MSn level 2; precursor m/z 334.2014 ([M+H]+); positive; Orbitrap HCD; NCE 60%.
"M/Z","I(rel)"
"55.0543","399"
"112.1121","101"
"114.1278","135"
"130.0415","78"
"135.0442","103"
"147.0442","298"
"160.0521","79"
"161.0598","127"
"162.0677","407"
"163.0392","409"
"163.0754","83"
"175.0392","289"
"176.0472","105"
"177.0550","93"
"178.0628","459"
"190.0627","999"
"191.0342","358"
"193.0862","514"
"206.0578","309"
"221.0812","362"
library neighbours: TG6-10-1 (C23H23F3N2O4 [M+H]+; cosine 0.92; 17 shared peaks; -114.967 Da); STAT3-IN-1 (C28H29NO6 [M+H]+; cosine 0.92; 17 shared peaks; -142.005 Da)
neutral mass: 333.1940
formula: C19H27NO4
fragments: 193.0862 C11H13O3+, 190.0627 C11H10O3+, 178.0628 C10H10O3+
class: Phenylpropanoids and polyketides / Cinnamic acids and derivatives
smiles: COc1cc(C=CC(=O)N2CCCCCCC2)cc(OC)c1OC
name: Cinoctramide
